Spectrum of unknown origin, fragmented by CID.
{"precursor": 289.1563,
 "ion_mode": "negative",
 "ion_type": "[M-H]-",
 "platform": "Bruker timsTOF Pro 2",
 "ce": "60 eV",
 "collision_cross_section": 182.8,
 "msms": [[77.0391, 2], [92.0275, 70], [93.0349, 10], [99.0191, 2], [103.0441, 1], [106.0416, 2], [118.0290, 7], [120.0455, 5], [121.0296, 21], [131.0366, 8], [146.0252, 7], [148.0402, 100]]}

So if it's [M-H]-, the molecule itself is 289.1563 + 1.0073 = 290.1636 Da.
10 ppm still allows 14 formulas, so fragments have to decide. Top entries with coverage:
C9H22N8OS -0.5 ppm, 94%
C16H22N2O3 +1.8 ppm, 100%
C11H23ClN6O +4.8 ppm, 90%
Best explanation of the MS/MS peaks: C16H22N2O3 (+1.8 ppm, RDBE 7).
Annotated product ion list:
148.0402 C8H6NO2-, loss of C8H15NO
146.0252 C8H4NO2-, loss of C8H17NO
131.0366 C8H5NO-, loss of C8H16NO2
121.0296 C7H5O2-, loss of C9H16N2O
120.0455 C7H6NO-, loss of C9H15NO2
118.0290 C7H4NO-, loss of C9H17NO2
93.0349 C6H5O-, loss of C10H16N2O2
92.0275 C6H4O-, loss of C10H17N2O2
Substructure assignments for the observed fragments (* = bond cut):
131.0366 *CNC(=O)c1cccc(*)c1
121.0296 *Oc1cccc(C(*)=O)c1
120.0455 *NC(=O)c1cccc(*)c1
118.0290 *NC(=O)c1cccc(*)c1
It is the C16H22N2O3 compound drawn as NC(=O)CNC(=O)c1cccc(OCC2CCCCC2)c1.
